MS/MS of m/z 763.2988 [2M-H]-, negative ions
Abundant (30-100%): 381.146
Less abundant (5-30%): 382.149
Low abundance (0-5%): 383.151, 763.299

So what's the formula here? C21H22N2O5. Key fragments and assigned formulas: 381.146 C21H21N2O5-. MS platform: Bruker timsTOF Pro 2. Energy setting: 20 eV. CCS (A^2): 261.6.
